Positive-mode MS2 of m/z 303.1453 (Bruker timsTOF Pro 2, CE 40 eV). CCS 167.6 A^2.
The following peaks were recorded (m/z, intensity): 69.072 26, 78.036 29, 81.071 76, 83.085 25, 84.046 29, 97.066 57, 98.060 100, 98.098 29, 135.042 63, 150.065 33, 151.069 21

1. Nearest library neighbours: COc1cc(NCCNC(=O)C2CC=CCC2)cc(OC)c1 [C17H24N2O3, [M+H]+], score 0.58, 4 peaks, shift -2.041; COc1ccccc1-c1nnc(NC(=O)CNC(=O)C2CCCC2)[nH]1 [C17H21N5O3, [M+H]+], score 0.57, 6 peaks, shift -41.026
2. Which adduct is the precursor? [M+H]+
3. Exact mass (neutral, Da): 302.1379
4. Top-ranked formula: C15H18N4O3
5. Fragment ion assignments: 150.065 C7H8N3O+, 98.098 C6H12N+, 97.066 C6H9O+, 84.046 C4H6NO+, 81.071 C6H9+
6. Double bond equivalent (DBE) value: 9
7. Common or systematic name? 4-[3-(2-methoxypyridin-3-yl)-1,2,4-oxadiazol-5-yl]-4-(propan-2-yl)pyrrolidin-2-one
8. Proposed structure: COc1ncccc1-c1noc(C2(C(C)C)CNC(=O)C2)n1
